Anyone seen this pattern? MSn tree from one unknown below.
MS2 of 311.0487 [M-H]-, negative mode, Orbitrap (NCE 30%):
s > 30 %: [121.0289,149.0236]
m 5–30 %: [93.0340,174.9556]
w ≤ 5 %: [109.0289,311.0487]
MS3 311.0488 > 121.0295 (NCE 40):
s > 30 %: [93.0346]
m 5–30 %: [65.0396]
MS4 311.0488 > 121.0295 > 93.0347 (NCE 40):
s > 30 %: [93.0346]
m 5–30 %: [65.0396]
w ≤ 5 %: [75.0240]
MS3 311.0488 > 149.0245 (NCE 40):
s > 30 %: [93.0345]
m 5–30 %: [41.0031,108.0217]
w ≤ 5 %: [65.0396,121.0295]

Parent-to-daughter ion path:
C16H11N2O3S- -(C9H6N2OS)-> C7H5O2- -(CO)-> C6H5O-
C16H11N2O3S- -(C8H6N2S)-> C8H5O3-
Proposed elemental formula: C16H12N2O3S. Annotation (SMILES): O=C(Nc1ccc2ncsc2c1)C1COc2ccccc2O1.
